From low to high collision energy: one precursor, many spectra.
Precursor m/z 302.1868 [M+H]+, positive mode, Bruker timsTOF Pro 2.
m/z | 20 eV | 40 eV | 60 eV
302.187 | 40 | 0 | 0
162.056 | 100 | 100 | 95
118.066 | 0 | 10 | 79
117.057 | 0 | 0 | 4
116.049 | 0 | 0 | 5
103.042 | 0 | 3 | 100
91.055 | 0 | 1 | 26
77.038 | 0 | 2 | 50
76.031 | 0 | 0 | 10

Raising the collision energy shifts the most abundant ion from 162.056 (C9H8NO2+) to 103.042 (C7H5N+).
Question: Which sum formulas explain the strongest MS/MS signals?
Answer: 162.056 C9H8NO2+; 118.066 C8H8N+; 103.042 C7H5N+; 91.055 C7H7+; 77.038 C6H5+; 76.031 C6H4+
Question: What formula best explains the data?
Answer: C17H23N3O2
Question: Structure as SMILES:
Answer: CN1CCC2(CCN(Cc3ccc4c(c3)oc(=O)n4C)C2)C1
Question: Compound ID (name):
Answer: 3-methyl-6-({7-methyl-2,7-diazaspiro[4.4]nonan-2-yl}methyl)-2,3-dihydro-1,3-benzoxazol-2-one
